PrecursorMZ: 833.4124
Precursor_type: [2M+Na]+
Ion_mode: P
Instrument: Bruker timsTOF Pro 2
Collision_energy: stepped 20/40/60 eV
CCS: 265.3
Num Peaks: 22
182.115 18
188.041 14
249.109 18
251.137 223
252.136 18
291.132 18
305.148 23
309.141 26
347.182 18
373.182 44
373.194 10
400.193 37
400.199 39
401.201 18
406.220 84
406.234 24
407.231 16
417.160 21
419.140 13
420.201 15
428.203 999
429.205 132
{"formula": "C18H27N7O4", "fragments": "251.137 C11H20N2NaO3+", "rdbe": "9", "smiles": "CCOC(=O)C1CCN(C(=O)CN(C)C(=O)C2=C(C)N(C)c3nnnn3C2)CC1"}
